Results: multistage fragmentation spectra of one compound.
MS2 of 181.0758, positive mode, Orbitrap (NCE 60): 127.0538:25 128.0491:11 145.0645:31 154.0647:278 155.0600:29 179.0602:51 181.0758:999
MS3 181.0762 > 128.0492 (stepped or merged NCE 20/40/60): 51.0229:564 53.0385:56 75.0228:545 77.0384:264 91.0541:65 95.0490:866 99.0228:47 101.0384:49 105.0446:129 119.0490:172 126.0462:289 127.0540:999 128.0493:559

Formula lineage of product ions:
C12H9N2+ -(C3H3N)-> C9H6N+
Adduct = [M+H]+
Formula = C12H8N2
Smiles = c1cnc2c(c1)ccc1cccnc12
Name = 1,10-phenanthroline
